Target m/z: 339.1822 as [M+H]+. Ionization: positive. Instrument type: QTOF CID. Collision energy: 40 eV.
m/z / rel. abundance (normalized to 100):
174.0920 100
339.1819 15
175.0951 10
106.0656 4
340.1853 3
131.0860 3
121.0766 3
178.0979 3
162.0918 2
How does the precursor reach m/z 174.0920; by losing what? C8H11N3O
Formula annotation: C19H22N4O2
Putative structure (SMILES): c1ncc2n1CCC(C(=O)NCc1ccc(N3CCCC3=O)cc1)C2
